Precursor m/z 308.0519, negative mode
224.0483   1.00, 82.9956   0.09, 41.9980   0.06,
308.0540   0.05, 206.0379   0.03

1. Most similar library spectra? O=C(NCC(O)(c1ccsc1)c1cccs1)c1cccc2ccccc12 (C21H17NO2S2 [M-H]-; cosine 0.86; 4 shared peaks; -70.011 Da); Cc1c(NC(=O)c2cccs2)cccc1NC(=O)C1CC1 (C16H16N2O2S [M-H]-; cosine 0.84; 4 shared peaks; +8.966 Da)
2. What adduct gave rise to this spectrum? [M-H]-
3. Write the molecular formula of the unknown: C15H16ClNO2S
4. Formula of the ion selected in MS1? C15H15ClNO2S-
5. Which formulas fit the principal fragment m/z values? 224.0483 C11H11ClNO2-; 82.9956 C4H3S-; 41.9980 CNO-
6. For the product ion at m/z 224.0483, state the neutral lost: C4H4S
7. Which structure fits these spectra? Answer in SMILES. O=C(CCc1cccc(Cl)c1)NCC(O)c1cccs1
8. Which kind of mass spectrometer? Orbitrap ID-X
9. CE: NCE 15/20/30/60 merged
